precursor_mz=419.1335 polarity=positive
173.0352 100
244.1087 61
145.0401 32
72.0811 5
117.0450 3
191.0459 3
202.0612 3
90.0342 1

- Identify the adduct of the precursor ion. [M+H]+
- Possible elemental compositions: C15H15FN10O4 (+0.1 ppm), C20H17F3N4O3 (+2.3 ppm), C17H24ClFN4O3S (+4.9 ppm); 213 CHNOPSFCl formulas within 10 ppm
- State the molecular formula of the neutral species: C20H17F3N4O3
- Can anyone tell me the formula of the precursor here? C20H18F3N4O3+
- Precursor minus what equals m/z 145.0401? C12H13F3N2O2
- Translate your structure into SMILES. CCCN(CC(=O)Nc1ccc(F)c(F)c1F)C(=O)c1n[nH]c(=O)c2ccccc12
- Which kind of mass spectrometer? Bruker timsTOF Pro 2
- Energy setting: 40 eV
- CCS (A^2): 197.0
